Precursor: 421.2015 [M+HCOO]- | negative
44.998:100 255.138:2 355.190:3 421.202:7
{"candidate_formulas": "C17H29F5O3 (-1.0 ppm), C19H29N4O2P (+1.3 ppm), C22H29FO4 (-4.5 ppm); 30 CHNOPSFCl formulas within 5 ppm", "formula": "C22H29FO4", "fragments": "355.190 C22H27O4-", "class": "Steroids and steroid derivatives / Pregnane steroids", "smiles": "CC(=O)C1(O)CCC2C3CC(C)C4=CC(=O)C=CC4(C)C3(F)C(O)CC21C", "name": "fluorometholone", "instrument": "Orbitrap ID-X", "collision_energy": "NCE 20"}
